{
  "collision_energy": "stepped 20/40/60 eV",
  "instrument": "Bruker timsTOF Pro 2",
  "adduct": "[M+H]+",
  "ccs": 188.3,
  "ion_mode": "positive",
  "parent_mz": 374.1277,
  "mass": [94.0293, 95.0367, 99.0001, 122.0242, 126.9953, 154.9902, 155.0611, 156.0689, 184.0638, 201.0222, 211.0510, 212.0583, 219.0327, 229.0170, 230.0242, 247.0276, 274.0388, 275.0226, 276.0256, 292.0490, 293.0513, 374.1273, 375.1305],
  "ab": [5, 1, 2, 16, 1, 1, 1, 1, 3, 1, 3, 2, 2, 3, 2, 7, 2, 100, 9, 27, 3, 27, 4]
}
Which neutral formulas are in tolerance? C19H20ClN3O3 (+3.0 ppm), C12H14F3N9O2 (-4.9 ppm), C17H24FNO3S2 (+6.1 ppm), C9H21Cl2F4N7 (+8.7 ppm); 103 CHNOPSFCl formulas within 10 ppm. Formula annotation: C19H20ClN3O3. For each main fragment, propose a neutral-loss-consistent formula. 292.0490 C13H11ClN3O3+, 275.0226 C13H8ClN2O3+, 247.0276 C12H8ClN2O2+, 122.0242 C6H4NO2+, 94.0293 C5H4NO+. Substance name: N-[4-chloro-3-(cyclohexylcarbamoyl)phenyl]-2-oxo-1,2-dihydropyridine-4-carboxamide. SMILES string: O=C(Nc1ccc(Cl)c(C(=O)NC2CCCCC2)c1)c1cc[nH]c(=O)c1.
